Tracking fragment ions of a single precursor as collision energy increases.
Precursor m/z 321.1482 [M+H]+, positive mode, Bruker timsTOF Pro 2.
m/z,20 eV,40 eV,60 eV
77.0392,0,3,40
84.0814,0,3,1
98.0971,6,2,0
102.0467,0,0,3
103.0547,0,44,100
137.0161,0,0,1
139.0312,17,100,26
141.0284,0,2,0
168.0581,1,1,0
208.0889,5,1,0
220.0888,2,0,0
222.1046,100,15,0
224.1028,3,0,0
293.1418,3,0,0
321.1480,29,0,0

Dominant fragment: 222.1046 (C13H17ClN+) at low energy, 103.0547 (C8H7+) at high energy.
Fragment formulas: 222.1046 C13H17ClN+, 139.0312 C8H8Cl+, 103.0547 C8H7+, 77.0392 C6H5+
What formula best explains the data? C16H21ClN4O
Molecular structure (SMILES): OCc1cn(C2CCCN(CCc3ccc(Cl)cc3)C2)nn1
